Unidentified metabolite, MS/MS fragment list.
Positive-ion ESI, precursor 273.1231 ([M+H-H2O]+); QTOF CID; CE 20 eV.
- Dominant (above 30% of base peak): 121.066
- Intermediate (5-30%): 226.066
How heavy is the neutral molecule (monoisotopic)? 290.1267. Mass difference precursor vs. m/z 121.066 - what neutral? C7H8N2O2. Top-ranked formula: C15H18N2O4. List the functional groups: amide; alcohol; benzene ring. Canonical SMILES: Cc1cccc(OCC(O)CNC(=O)c2cc(C)on2)c1.
